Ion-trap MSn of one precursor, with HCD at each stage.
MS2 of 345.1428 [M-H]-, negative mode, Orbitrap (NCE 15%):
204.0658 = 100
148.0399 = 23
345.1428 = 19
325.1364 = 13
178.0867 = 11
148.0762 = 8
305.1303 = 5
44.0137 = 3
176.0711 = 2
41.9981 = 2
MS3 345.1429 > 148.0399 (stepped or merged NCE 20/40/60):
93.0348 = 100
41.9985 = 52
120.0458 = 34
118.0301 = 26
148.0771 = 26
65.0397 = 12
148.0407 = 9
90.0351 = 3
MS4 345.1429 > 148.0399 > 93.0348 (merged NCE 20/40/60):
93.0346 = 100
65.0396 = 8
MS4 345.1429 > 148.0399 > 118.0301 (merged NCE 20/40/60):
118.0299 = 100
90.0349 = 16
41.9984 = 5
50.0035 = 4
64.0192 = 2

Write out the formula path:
C16H20F3N2O3- -(C8H14F3NO)-> C8H6NO2- -(C2HNO)-> C6H5O-
C16H20F3N2O3- -(C8H14F3NO)-> C8H6NO2- -(CH2O)-> C7H4NO-
Formula: C16H21F3N2O3
Smiles: CC(C)C(NC(=O)NC1c2ccccc2OCC1CO)C(F)(F)F
